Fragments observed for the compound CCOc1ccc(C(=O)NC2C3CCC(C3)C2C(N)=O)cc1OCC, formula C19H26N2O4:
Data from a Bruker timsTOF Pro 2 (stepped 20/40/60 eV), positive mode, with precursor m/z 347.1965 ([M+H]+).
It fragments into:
81.034 8 C5H5O+, 109.029 20, 137.024 60, 165.056 55 C9H9O3+, 193.087 100 C11H13O3+, 330.170 48 C19H24NO4+
CCS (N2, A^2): 189.2
